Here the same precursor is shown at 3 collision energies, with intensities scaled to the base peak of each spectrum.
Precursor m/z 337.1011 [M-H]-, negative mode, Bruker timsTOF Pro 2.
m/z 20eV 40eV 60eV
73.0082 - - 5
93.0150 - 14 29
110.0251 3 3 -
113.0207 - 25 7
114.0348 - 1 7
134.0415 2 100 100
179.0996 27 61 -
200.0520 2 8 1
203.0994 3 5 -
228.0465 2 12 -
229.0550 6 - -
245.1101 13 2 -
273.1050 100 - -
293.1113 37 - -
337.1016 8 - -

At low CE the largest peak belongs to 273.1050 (C15H14FN2O2-); by high CE, 134.0415 (C8H5FN-) is largest.
1. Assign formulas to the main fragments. 293.1113 C15H15F2N2O2-, 273.1050 C15H14FN2O2-, 245.1101 C14H14FN2O-, 228.0465 C13H7FNO2-, 134.0415 C8H5FN-, 113.0207 C6H3F2-, 93.0150 C6H2F-
2. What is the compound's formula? C16H16F2N2O4
3. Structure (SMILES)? CN(C)C(CNC(=O)c1cc(C(=O)O)co1)c1c(F)cccc1F
